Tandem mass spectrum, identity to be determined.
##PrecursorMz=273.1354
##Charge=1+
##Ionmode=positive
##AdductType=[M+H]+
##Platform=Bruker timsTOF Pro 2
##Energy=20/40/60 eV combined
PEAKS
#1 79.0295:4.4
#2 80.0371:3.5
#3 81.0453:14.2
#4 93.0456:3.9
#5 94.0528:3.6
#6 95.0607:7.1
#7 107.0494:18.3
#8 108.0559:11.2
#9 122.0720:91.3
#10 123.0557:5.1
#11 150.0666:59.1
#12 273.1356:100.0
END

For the [M+H]+ case the neutral comes to 273.1354 - 1.0073 = 272.1281 Da.
10 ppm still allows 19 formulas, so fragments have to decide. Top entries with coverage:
C11H17FN4O3 -1.3 ppm, 100%
C14H16N4O2 +2.9 ppm, 100%
C9H17ClN8 +6.1 ppm, 100%
While C14H16N4O2 and C9H17ClN8 explain an equal share of the peaks, the assignment goes to C14H16N4O2 (+2.9 ppm, RDBE 9).
My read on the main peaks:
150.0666 C7H8N3O+, loss of C7H9NO
122.0720 C6H8N3+, loss of C8H9NO2
108.0559 C5H6N3+, loss of C9H11NO2
107.0494 C7H7O+, loss of C7H10N4O
93.0456 C5H5N2+, loss of C9H12N2O2
81.0453 C4H5N2+, loss of C10H12N2O2
79.0295 C4H3N2+, loss of C10H14N2O2
These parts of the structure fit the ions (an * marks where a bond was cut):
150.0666 *C(=O)CN(C)c1cnccn1
122.0720 *CN(C)c1cnccn1
108.0559 *N(C)c1cnccn1
107.0494 *Cc1cccc(O)c1
We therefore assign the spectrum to CN(CC(=O)NCc1cccc(O)c1)c1cnccn1, a compound of formula C14H16N4O2.
